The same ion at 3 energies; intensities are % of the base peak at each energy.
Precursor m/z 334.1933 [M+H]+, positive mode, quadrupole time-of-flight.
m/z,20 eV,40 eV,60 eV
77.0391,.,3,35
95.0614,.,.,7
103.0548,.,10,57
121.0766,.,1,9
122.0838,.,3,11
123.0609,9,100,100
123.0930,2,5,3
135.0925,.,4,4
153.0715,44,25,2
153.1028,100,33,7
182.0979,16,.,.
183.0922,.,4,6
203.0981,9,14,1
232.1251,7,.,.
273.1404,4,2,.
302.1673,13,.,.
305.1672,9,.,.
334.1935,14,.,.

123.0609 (C8H8F+) becomes the base peak at high energy, while 153.1028 (C8H13N2O+) holds that role at low energy.
Q: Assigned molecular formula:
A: C18H24FN3O2
Q: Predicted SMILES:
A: COCc1cc(CNCC2CCOC2c2ccnn2C)ccc1F
Q: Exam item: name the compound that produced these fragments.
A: {[4-fluoro-3-(methoxymethyl)phenyl]methyl}({[(2R,3S)-2-(1-methyl-1H-pyrazol-5-yl)oxolan-3-yl]methyl})amine
